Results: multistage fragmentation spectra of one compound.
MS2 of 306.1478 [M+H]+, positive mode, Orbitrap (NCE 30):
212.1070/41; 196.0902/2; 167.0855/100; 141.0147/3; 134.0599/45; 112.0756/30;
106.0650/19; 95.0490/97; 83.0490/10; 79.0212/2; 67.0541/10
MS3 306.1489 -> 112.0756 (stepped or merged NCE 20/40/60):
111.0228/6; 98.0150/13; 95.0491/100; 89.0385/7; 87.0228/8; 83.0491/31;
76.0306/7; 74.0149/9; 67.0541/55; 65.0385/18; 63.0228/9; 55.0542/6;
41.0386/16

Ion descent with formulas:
C20H20NO2+ -(C14H10O)-> C6H10NO+
Identify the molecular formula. C20H19NO2. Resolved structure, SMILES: O=C(NCCc1ccoc1)C(c1ccccc1)c1ccccc1.
